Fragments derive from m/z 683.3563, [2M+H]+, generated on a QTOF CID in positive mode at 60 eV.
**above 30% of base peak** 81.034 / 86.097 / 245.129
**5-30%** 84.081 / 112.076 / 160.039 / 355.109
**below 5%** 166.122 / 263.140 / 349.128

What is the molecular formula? C19H23N3O3
What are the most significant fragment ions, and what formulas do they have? 245.129 C14H17N2O2+; 160.039 C9H6NO2+; 86.097 C5H12N+; 84.081 C5H10N+; 81.034 C5H5O+
What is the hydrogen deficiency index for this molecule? 10
Structure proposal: CC1CCN(C(=O)NCc2cccc(C(=O)NCc3ccco3)c2)C1
